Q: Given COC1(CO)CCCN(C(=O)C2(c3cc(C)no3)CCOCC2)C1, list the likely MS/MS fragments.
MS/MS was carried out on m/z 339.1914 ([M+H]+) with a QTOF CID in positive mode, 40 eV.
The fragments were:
82.029[28] "C4H4NO+";83.049[9] "C5H7O+";96.081[22] "C6H10N+";108.081[11] "C7H10N+";114.092[8] "C6H12NO+";136.076[100] "C8H10NO+";138.092[12] "C8H12NO+";166.087[56] "C9H12NO2+"
